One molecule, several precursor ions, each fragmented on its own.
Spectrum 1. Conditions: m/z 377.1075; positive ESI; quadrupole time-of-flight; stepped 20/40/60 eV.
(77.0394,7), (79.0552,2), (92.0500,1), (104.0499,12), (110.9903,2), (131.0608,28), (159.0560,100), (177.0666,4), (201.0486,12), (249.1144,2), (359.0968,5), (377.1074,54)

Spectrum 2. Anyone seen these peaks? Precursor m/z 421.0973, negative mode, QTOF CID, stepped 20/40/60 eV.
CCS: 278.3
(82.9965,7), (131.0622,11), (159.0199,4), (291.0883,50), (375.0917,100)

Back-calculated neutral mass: 376.1002 from 377.1075 as [M+H]+; 376.0991 from 421.0973 as [M+HCOO]-.
Assigned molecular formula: C20H16N4O2S. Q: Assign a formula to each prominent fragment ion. from the [M+HCOO]- precursor, 375.0917 C20H15N4O2S-, 291.0883 C16H11N4O2-, 159.0199 C8H3N2O2-, 131.0622 C8H7N2-, 82.9965 C4H3S-. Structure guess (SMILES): Cc1ccn2cc(C(=O)Nc3cccc(NC(=O)c4cccs4)c3)nc2c1.
